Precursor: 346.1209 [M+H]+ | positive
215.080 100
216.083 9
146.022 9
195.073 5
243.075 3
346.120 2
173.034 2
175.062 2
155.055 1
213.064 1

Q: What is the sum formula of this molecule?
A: C15H18F3N3OS
Q: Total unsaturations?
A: 7
Q: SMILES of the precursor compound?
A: O=C(C1CCCN1c1cccc(C(F)(F)F)n1)N1CCSCC1
Q: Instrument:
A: Bruker timsTOF Pro 2
Q: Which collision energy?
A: stepped 20/40/60 eV
Q: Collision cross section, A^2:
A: 170.8
